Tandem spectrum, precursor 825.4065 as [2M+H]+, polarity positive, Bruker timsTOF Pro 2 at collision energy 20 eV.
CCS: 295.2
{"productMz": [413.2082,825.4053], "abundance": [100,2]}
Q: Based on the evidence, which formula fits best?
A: C23H28N2O5
